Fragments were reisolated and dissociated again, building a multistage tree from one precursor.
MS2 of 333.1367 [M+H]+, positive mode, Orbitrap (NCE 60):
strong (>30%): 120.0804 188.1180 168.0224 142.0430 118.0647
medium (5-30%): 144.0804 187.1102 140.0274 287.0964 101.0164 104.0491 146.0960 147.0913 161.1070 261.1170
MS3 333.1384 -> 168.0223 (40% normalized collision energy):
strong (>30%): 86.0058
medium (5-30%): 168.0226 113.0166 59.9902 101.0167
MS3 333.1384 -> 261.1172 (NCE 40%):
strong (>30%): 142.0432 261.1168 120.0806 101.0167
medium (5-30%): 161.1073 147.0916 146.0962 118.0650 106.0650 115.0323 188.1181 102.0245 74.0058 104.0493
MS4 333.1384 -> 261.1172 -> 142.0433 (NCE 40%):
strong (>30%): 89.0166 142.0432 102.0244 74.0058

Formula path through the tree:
C16H21N4O2S+ -(C10H15NO)-> C6H6N3OS+
C16H21N4O2S+ -(C3H4O2)-> C13H17N4S+ -(C8H9N)-> C5H8N3S+
Question: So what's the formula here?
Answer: C16H20N4O2S
Question: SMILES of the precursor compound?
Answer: CCOC(=O)c1sc(N2CCN(c3ccccc3)CC2)nc1N
